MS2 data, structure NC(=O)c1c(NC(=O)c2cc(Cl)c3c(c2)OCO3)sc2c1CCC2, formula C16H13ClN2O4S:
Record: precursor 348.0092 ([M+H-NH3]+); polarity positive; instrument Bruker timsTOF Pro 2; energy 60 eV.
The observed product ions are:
STRONG [above 30% of base peak]: 99.000 [C5H4Cl+] / 154.990 [C7H4ClO2+] / 182.985 [C8H4ClO3+]
MEDIUM [5-30%]: 72.984
WEAK [below 5%]: 124.979 [C6H2ClO+]
CCS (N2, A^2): 176.8
